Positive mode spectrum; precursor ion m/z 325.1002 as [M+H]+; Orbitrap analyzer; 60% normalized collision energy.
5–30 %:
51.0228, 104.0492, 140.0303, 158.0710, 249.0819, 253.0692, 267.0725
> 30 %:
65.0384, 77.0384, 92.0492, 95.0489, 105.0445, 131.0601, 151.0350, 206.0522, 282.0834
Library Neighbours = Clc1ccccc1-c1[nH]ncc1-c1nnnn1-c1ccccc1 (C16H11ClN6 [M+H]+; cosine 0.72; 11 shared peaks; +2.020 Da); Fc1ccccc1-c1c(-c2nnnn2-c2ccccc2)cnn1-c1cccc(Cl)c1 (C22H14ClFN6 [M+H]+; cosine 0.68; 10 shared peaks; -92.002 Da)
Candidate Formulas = C16H10F2N6 (-1.8 ppm), C15H14F2N2O4 (+2.3 ppm), C18H13F5 (-2.5 ppm), C11H16N8S2 (-3.1 ppm), C15H17FN2O3S (-4.5 ppm); 37 CHNOPSFCl formulas within 5 ppm
Formula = C16H10F2N6
Fragments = 77.0384 C6H5+
Groups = benzene ring, pyrazole, aryl fluoride
Smiles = Fc1cc(F)cc(-c2[nH]ncc2-c2nnnn2-c2ccccc2)c1
